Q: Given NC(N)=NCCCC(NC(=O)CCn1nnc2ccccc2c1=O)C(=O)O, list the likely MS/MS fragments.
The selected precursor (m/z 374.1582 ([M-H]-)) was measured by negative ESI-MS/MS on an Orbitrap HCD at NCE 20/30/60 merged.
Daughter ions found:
 mass/charge      rel_int        label
     41.0140            7        CHN2-
     41.9979           17         CNO-
     58.0404            5
     70.0291           10
     83.0606            6
     85.0763            3
     90.0341           42
    118.0289           40
    131.0815           10
    141.1022           30
    146.0348          100
    166.0973            2
    173.1030            5
    185.0917           57
    210.0869            6
    227.1133           75
